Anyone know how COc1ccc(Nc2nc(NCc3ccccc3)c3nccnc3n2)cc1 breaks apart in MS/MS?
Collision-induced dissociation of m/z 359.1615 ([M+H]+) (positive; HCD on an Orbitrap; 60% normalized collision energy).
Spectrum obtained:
<5%: 65.0382 [C5H5+]
5-30%: 253.0825 [C12H9N6O+],267.0983 [C13H11N6O+]
>30%: 91.0537 [C7H7+]
